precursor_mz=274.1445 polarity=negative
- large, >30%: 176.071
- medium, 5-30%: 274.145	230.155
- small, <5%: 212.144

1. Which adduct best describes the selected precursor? [M-H]-
2. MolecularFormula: C16H21NO3
3. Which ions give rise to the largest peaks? 230.155 C15H20NO-, 176.071 C10H10NO2-
4. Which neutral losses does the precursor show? CO2 (carbon dioxide) to 230.155
5. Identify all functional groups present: carboxylic acid; amide; benzene ring
6. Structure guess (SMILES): CC(C)(C)CC(=O)N1Cc2ccccc2CC1C(=O)O
7. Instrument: Orbitrap ID-X
8. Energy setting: NCE 20%
